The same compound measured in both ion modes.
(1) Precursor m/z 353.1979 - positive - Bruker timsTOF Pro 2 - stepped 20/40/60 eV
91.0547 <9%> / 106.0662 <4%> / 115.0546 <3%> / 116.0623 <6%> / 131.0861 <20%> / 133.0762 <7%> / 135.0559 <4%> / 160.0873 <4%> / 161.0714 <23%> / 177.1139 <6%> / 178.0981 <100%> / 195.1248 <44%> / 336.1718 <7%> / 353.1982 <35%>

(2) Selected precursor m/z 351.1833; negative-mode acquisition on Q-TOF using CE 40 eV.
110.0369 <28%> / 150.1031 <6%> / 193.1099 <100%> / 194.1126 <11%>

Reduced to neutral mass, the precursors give 352.1906 from 353.1979 as [M+H]+; 352.1906 from 351.1833 as [M-H]-.
Formula: C20H24N4O2
Fragments: from the [M+H]+ precursor, 195.1248 C9H15N4O+, 178.0981 C9H12N3O+, 161.0714 C9H9N2O+, 131.0861 C10H11+, 91.0547 C7H7+
Name: 5-{1-[4-(4-methylphenyl)but-3-enoyl]piperidin-2-yl}-1H-pyrazole-4-carboxamide
Smiles: Cc1ccc(C=CCC(=O)N2CCCCC2c2[nH]ncc2C(N)=O)cc1
